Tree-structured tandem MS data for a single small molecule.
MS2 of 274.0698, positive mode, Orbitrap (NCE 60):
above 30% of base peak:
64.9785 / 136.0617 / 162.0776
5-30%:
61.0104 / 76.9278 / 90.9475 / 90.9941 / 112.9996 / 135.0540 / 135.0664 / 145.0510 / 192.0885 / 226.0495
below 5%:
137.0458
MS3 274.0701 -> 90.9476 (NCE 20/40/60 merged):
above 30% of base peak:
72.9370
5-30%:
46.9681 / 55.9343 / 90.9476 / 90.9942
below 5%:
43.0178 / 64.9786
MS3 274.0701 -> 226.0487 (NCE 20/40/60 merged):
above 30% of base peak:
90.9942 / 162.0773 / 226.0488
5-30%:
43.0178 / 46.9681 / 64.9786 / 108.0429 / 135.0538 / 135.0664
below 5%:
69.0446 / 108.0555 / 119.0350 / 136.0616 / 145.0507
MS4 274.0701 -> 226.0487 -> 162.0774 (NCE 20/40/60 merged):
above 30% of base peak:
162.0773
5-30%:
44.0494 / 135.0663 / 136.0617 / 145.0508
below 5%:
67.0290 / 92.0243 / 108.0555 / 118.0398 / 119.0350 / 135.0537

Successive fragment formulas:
C8H13N5O4P+ -(CH4O2)-> C7H9N5O2P+ -(HO2P)-> C7H8N5+
adduct	[M+H]+
formula	C8H12N5O4P
name	Adefovir
smiles	Nc1ncnc2c1ncn2CCOCP(=O)(O)O
